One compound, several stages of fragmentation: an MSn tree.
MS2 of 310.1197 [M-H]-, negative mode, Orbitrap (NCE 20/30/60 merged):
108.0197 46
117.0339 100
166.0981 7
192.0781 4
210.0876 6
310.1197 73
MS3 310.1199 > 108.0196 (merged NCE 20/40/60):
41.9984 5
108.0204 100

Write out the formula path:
C17H16N3O3- -(C13H14O2)-> C4H2N3O-
Formula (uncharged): C17H17N3O3
Which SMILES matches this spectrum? O=C(Nc1cnn(C2CCOCC2)c1)c1cc2ccccc2o1
